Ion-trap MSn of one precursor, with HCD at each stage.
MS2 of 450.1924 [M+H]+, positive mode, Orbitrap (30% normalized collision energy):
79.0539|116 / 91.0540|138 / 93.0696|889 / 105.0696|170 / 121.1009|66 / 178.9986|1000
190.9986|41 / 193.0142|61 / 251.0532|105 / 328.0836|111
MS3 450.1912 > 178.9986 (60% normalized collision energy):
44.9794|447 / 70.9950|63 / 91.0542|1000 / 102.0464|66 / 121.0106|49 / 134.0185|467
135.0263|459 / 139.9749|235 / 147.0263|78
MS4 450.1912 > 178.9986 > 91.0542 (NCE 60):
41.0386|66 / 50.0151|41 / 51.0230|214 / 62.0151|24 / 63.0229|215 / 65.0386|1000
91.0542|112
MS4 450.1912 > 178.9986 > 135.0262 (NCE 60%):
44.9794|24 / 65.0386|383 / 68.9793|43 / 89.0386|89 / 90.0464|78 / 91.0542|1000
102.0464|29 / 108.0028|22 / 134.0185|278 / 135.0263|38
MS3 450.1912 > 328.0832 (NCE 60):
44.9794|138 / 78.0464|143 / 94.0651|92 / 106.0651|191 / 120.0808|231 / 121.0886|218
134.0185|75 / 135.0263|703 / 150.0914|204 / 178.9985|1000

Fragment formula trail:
C27H32NOS2+ -(C18H25NO)-> C9H7S2+ -(C2S2)-> C7H7+
C27H32NOS2+ -(C18H25NO)-> C9H7S2+ -(CS)-> C8H7S+
C27H32NOS2+ -(C9H14)-> C18H18NOS2+
Which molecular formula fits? C27H31NOS2
Compound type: Bi- and oligothiophenes
Can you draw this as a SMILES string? C(C)N(CC=CC#CC(C)(C)C)Cc1cccc(OCc2cc(-c3ccsc3)cs2)c1
